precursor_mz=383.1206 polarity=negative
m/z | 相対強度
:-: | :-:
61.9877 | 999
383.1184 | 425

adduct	[M+Cl]-
candidate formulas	C18H24N2O3S (+1.2 ppm), C13H27F3N2OS2 (-1.4 ppm), C16H26FO5P (+2.9 ppm), C21H20F4 (+3.1 ppm); 36 CHNOPSFCl formulas within 5 ppm
formula	C18H24N2O3S
smiles	CCOc1ccccc1NC(=O)NCCC(CCO)c1cccs1
instrument	Orbitrap ID-X
collision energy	NCE 20%
